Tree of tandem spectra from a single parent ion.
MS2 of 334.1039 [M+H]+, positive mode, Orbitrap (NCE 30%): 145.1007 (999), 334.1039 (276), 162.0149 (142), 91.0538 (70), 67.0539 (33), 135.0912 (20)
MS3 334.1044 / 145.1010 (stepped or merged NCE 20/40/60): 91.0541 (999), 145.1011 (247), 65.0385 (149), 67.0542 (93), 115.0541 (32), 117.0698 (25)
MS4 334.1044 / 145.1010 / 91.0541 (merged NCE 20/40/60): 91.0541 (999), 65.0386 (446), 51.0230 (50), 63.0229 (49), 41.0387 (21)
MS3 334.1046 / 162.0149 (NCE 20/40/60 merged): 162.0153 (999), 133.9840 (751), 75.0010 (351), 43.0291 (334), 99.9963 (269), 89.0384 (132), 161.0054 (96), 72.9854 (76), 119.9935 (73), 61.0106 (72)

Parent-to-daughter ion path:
C16H20N3OS2+, minus C5H7N3OS2 gives C11H13+, minus C4H6 gives C7H7+
C16H20N3OS2+, minus C12H12O gives C4H8N3S2+
Q: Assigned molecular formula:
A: C16H19N3OS2
Q: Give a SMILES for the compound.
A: CCSc1nnc(NC(=O)C2(c3ccccc3)CCCC2)s1
